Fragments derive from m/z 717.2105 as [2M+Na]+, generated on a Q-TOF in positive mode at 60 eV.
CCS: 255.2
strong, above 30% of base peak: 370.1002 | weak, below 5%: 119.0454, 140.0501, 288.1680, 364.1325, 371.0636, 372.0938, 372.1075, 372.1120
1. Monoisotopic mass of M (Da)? 347.1104
2. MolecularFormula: C17H18FN3O2S
3. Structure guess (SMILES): O=C(NCc1cccnc1Oc1cccc(F)c1)N1CCSCC1
